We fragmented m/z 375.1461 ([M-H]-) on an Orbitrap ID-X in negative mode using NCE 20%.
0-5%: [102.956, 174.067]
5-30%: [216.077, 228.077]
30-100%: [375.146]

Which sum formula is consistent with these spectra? C21H20N4O3
Any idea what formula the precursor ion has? C21H19N4O3-
Resolved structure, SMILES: O=C(CCC1Cc2ccccc2NC1=O)Nc1c(-c2ccccc2)[nH][nH]c1=O
Can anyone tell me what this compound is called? 3-(2-oxo-1,2,3,4-tetrahydroquinolin-3-yl)-N-(3-oxo-5-phenyl-2,3-dihydro-1H-pyrazol-4-yl)propanamide
